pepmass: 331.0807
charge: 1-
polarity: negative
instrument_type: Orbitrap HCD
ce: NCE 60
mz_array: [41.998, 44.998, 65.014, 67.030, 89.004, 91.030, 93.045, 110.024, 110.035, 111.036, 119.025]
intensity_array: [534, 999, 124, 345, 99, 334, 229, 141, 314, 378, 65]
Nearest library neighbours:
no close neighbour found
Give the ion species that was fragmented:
[M+HCOO]-
Monoisotopic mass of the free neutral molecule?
286.0826
Chemical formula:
C9H11FN6O4
Assign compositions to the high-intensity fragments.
111.036 C5H4FN2-; 67.030 C3H3N2-; 41.998 CNO-
2D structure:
[N-]=[N+]=NC1(CO)OC(n2ccc(N)nc2=O)C(F)C1O
Exam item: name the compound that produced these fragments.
Azvudine
